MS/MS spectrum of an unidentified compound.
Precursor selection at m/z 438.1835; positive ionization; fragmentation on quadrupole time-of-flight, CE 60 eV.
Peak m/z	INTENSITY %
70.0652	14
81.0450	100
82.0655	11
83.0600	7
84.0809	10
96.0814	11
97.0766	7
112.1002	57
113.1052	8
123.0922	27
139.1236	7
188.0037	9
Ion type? [M+H]+. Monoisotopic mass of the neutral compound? 437.1749. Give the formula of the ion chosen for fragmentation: C21H30Cl2N5O+. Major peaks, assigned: 188.0037 C8H8Cl2N+; 123.0922 C7H11N2+; 112.1002 C6H12N2+; 96.0814 C6H10N+; 84.0809 C5H10N+; 82.0655 C5H8N+; 81.0450 C4H5N2+; 70.0652 C4H8N+. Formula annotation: C21H29Cl2N5O. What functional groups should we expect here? amide; tertiary amine; benzene ring; imidazole; aryl chloride. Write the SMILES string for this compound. CC(C(=O)Nc1cccc(Cl)c1Cl)N1CCCN(Cc2nccn2C(C)C)CC1.
